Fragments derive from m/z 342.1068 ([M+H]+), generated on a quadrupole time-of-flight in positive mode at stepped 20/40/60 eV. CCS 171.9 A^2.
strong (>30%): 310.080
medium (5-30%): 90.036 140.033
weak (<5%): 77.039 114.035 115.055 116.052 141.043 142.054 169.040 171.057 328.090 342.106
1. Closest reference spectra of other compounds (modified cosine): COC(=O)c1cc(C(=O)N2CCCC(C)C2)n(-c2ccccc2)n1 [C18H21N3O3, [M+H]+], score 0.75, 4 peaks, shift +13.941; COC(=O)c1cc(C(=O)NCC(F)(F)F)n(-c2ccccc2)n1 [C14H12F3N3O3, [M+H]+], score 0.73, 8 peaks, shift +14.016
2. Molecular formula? C15H14F3N3O3
3. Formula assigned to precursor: C15H15F3N3O3+
4. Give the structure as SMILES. CN(CC(F)(F)F)C(=O)c1cc(C(=O)OC)nn1-c1ccccc1
